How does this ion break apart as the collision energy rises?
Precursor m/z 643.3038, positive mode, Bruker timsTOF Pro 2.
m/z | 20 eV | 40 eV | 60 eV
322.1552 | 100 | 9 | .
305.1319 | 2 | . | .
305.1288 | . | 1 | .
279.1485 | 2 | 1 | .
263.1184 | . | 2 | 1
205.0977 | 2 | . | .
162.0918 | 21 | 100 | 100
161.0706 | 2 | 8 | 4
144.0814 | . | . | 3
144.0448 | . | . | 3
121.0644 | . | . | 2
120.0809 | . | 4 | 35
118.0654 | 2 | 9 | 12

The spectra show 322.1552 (C19H20N3O2+) as the strongest signal at low energy, with 162.0918 (C10H12NO+) taking its place at high energy.
adduct: [2M+H]+
fragments: 322.1552 C19H20N3O2+, 162.0918 C10H12NO+, 120.0809 C8H10N+, 118.0654 C8H8N+
formula: C19H19N3O2
name: N-[1-(3-acetamidophenyl)ethyl]-1H-indole-2-carboxamide
smiles: CC(=O)Nc1cccc(C(C)NC(=O)c2cc3ccccc3[nH]2)c1
